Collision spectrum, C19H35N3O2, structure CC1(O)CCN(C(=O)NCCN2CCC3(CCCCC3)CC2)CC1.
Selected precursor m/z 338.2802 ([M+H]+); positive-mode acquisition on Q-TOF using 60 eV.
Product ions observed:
strong (>30%): 99.0562 185.1295
medium (5-30%): 167.1190 180.1755 223.1815
weak (<5%): 81.0708 98.0973 139.0873
Ion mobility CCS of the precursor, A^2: 191.1
